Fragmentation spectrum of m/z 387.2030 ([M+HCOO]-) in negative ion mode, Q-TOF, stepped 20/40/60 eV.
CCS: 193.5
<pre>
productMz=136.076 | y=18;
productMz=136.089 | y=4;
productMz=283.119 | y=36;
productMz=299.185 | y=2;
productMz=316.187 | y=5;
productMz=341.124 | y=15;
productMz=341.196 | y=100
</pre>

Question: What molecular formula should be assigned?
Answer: C19H26N4O2
Question: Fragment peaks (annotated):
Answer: 341.196 C19H25N4O2-, 283.119 C15H15N4O2-, 136.076 C8H10NO-
Question: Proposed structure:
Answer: c1c(C)ccc(CNC(=O)NC2CCc3[nH]ncc3C2)c1OCCC
